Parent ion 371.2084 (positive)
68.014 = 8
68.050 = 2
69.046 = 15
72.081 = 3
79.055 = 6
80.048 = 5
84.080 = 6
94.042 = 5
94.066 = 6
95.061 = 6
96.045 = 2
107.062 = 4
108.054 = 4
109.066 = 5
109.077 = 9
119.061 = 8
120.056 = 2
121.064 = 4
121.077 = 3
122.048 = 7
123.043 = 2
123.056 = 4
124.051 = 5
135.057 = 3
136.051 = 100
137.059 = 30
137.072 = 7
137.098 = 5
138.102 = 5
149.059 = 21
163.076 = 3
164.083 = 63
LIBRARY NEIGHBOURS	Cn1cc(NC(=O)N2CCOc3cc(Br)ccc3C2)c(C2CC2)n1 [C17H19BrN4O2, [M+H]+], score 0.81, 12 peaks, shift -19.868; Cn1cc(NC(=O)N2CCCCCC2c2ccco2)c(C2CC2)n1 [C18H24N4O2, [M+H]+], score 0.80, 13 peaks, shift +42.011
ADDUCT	[M+H]+
CANDIDATE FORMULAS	C20H26N4O3 (+1.7 ppm), C16H32ClFN2O4 (-6.3 ppm), C13H31FN6OS2 (+7.1 ppm); 57 CHNOPSFCl formulas within 10 ppm
FORMULA	C20H26N4O3
SMILES	COc1ccc2c(c1)OC(C)(C)CN(C(=O)Nc1cn(C)nc1C1CC1)C2
INSTRUMENT	Bruker timsTOF Pro 2
COLLISION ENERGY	60 eV
CCS	193.3
